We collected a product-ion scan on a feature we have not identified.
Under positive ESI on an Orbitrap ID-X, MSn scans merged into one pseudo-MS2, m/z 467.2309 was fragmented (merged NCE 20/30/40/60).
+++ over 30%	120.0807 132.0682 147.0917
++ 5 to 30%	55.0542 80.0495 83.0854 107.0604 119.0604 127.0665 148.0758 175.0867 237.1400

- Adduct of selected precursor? [M+H]+
- Top-ranked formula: C23H27FN8O2
- Tentative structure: O=C(Nc1ccc(F)c(NC(=O)C2CCCCC2)c1)C1CCN(c2ccc3nnnn3n2)CC1
